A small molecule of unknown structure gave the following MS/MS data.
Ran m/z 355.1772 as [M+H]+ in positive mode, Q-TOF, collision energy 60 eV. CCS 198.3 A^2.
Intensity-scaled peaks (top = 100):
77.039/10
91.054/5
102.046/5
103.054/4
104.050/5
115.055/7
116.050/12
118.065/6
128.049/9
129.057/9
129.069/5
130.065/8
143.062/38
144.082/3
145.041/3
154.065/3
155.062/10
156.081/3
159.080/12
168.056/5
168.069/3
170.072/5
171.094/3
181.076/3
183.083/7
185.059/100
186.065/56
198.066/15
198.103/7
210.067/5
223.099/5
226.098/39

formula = C19H22N4O3
smiles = O=C(Nc1cc(-c2ccccc2)nn1C1CC1)C(=O)NC1CC(CO)C1
